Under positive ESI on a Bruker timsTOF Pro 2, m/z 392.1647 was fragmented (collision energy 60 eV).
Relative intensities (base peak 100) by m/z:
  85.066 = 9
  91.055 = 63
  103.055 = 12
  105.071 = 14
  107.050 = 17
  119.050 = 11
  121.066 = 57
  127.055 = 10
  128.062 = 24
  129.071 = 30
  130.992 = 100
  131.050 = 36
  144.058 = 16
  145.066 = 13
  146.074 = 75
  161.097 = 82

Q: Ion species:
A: [M+H]+
Q: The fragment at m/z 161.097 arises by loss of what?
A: C8H13N3O3S
Q: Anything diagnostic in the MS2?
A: 91.055 = benzyl/tropylium
Q: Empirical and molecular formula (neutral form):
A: C19H25N3O4S
Q: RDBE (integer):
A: 9
Q: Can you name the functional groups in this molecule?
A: methoxy; sulfonamide; benzene ring; pyrrolidine; pyrazole
Q: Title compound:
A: 4-{[2-(3-methoxyphenyl)pyrrolidin-1-yl]sulfonyl}-1-(oxan-4-yl)-1H-pyrazole
Q: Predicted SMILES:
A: COc1cccc(C2CCCN2S(=O)(=O)c2cnn(C3CCOCC3)c2)c1
